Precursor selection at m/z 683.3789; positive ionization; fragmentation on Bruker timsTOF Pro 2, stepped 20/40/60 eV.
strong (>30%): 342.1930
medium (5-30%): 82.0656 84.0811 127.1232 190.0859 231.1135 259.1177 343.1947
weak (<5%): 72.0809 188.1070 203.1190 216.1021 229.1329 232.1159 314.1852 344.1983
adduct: [2M+H]+
formula: C18H23N5O2
precursor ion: C36H47N10O4+
fragments: 342.1930 C18H24N5O2+, 259.1177 C13H15N4O2+, 84.0811 C5H10N+, 82.0656 C5H8N+
smiles: Cc1c(C(=O)Nc2ccc3c(c2)CCCO3)nnn1C1CCNCC1
name: N-(3,4-dihydro-2H-1-benzopyran-6-yl)-5-methyl-1-(piperidin-4-yl)-1H-1,2,3-triazole-4-carboxamide
